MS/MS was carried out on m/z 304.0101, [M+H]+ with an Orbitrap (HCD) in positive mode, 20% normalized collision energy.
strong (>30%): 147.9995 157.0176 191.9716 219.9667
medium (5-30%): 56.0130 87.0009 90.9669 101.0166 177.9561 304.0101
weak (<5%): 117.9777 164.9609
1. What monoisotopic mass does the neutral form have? 303.0031
2. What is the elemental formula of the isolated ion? C7H10N7OS3+
3. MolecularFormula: C7H9N7OS3
4. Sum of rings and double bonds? 7
5. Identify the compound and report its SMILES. CSc1nnc(NC(=O)CSc2nnnn2C)s1
